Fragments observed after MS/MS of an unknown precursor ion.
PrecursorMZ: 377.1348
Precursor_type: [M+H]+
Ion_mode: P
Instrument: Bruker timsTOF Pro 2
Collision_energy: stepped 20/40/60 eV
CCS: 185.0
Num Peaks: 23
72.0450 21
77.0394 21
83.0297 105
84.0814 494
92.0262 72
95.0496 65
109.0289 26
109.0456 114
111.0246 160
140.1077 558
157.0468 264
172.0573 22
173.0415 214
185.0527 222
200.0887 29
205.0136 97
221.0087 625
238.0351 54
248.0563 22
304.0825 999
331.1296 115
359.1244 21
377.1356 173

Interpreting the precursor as [M+H]+ gives M = 377.1348 - 1.0073, i.e. 376.1275 Da.
131 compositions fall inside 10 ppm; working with C16H22F2N2O4S (+1.8 ppm; RDBE 6).
Formulas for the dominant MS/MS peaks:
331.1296 C15H21F2N2O2S+, loss of CH2O2
304.0825 C13H16F2NO3S+, loss of C3H7NO
221.0087 C8H7F2O3S+, loss of C8H16N2O
205.0136 C8H7F2O2S+, loss of C8H16N2O2
157.0468 C8H7F2O+, loss of C8H16N2O3S
140.1077 C8H14NO+, loss of C8H9F2NO3S
95.0496 C6H7O+, loss of C10H16F2N2O3S
92.0262 C6H4O+, loss of C10H19F2N2O3S
84.0814 C5H10N+, loss of C11H13F2NO4S
Hence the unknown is C(F)(F)COc1ccc(S(=O)(=O)NC2(C(=O)NCC)CCCC2)cc1, corresponding to C16H22F2N2O4S.
